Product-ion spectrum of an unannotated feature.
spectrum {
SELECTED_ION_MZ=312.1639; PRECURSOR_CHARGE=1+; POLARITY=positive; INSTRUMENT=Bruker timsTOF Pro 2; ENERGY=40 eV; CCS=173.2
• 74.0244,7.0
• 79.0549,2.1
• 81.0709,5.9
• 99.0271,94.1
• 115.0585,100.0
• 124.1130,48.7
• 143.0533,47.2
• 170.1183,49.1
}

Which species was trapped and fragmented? [M+H]+
Formula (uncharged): C16H25NO3S
Can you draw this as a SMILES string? O=C(O)C1CC2CCCCC2N1C(=O)CC1CCSCC1
